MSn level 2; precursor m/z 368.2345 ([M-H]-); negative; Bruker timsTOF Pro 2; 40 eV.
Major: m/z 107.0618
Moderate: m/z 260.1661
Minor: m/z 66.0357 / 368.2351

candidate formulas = C22H31N3O2 (+0.4 ppm), C21H36ClNO2 (-4.6 ppm), C17H29F2N7 (-9.4 ppm); 29 CHNOPSFCl formulas within 10 ppm
formula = C22H31N3O2
fragments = 260.1661 C16H22NO2-, 107.0618 C6H7N2-
groups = amide, pyridine
smiles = CC(C)C(NC(=O)C12CC3CC(CC(C3)C1)C2)C(=O)Nc1cccc(C)n1
